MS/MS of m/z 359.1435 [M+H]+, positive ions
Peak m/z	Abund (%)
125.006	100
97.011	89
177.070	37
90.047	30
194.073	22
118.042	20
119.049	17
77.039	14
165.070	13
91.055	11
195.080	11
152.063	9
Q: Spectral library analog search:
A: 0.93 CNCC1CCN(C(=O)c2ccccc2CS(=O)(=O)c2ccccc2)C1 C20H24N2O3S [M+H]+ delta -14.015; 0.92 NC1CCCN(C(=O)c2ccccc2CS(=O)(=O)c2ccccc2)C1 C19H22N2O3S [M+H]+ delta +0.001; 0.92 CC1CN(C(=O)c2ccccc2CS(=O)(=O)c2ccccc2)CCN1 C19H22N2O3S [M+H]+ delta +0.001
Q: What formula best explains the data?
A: C19H22N2O3S
Q: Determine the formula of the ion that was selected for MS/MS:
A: C19H23N2O3S+
Q: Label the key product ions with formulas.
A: 125.006 C6H5OS+; 119.049 C8H7O+; 118.042 C8H6O+; 97.011 C5H5S+; 90.047 C7H6+
Q: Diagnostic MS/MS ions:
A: 91.055 = benzyl/tropylium, 77.039 = phenyl
Q: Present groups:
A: amide; sulfone; secondary amine; benzene ring; pyrrolidine
Q: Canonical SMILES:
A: c1cccc(S(=O)(=O)Cc2ccccc2C(=O)N(C)C2CCNC2)c1
Q: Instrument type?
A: Bruker timsTOF Pro 2
Q: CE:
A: 60 eV
Q: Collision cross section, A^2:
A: 179.7
